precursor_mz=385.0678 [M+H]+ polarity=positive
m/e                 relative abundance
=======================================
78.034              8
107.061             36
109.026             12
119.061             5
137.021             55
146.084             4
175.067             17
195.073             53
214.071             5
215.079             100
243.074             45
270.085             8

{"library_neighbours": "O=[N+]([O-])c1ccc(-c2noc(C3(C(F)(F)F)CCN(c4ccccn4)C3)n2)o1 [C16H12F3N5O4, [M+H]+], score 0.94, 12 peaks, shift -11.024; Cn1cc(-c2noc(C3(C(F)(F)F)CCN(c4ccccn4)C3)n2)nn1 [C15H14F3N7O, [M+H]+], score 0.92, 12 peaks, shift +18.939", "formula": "C16H12ClF3N4O2", "fragments": "215.079 C10H10F3N2+; 195.073 C10H9F2N2+; 175.067 C10H8FN2+; 109.026 C4H4F3+; 107.061 C6H7N2+", "rdbe": "11", "smiles": "FC(F)(F)C1(c2nc(-c3ccc(Cl)o3)no2)CCN(c2ccccn2)C1", "instrument": "Bruker timsTOF Pro 2", "collision_energy": "40 eV", "ccs": "177.3"}
